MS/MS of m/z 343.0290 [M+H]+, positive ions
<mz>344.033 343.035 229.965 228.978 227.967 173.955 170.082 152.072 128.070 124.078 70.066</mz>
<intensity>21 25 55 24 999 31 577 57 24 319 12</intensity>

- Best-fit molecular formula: C13H15BrN2O4
- What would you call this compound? 1-[3-(5-bromo-2-oxo-1,2-dihydropyridin-1-yl)propanoyl]pyrrolidine-2-carboxylic acid
- Identify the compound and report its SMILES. O=C(O)C1CCCN1C(=O)CCn1cc(Br)ccc1=O
- Instrument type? Bruker timsTOF Pro 2
- CE: 20 eV
- Collision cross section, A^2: 166.2
